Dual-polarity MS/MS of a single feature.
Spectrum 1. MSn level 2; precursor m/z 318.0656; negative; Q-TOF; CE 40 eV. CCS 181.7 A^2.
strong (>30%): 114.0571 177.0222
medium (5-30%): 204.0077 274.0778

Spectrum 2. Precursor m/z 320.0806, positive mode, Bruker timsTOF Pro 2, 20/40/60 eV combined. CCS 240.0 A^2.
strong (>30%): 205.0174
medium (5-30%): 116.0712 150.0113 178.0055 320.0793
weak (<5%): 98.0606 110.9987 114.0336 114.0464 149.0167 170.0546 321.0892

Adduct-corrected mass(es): 319.0729 from 318.0656 as [M-H]-; 319.0733 from 320.0806 as [M+H]+.
What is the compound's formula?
C15H14ClN3O3
For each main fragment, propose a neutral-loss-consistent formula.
from the [M-H]- precursor, 274.0778 C14H13ClN3O-; 177.0222 C9H6ClN2-; 114.0571 C5H8NO2-
Give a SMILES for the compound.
O=C(O)C1CCN(C(=O)c2c[nH]nc2-c2cccc(Cl)c2)C1
